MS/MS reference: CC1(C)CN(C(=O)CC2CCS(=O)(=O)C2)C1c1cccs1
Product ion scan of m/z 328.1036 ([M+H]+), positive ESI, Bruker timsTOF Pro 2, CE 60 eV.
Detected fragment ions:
67.055  14% "C5H7+", 69.071  9% "C5H9+",
77.039  8% "C6H5+", 78.046  2% "C6H6+",
85.011  4% "C4H5S+", 91.055  5%,
97.011  35% "C5H5S+", 105.070  2%,
111.027  35%, 115.054  4%,
117.070  7%, 118.078  3%,
123.026  4% "C7H7S+", 133.032  100% "C5H9O2S+",
135.027  7% "C8H7S+", 136.034  3% "C8H8S+",
151.058  8% "C9H11S+", 161.027  14% "C6H9O3S+"
CCS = 172.6
